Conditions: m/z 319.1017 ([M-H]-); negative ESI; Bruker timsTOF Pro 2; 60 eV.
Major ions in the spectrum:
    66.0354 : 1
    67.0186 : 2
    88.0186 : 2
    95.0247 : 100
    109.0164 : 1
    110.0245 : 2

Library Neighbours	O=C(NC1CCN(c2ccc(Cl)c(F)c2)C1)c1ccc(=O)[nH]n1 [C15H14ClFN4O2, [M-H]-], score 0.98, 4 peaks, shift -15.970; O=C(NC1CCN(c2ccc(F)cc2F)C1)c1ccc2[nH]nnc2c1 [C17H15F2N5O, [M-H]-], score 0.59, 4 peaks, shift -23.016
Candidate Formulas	C9H22ClFN4O3S (+1.4 ppm), C15H14F2N4O2 (+1.5 ppm), C12H20F4O3S (+6.4 ppm); 64 CHNOPSFCl formulas within 10 ppm
Formula	C15H14F2N4O2
Smiles	c1(F)cc(F)ccc1N1CCC(NC(=O)c2ccc(=O)[nH]n2)C1
